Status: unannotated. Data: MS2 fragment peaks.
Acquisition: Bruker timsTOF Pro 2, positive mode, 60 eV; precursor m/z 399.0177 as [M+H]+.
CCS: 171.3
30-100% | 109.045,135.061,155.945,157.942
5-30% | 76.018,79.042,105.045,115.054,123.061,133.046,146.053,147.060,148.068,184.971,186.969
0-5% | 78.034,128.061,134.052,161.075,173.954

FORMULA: C16H16BrFN2O2S
GROUPS: sulfonamide, benzene ring, pyridine, pyrrolidine, aryl fluoride, aryl bromide
SMILES: CC1(c2ccc(F)cc2)CCN(S(=O)(=O)c2ncccc2Br)C1
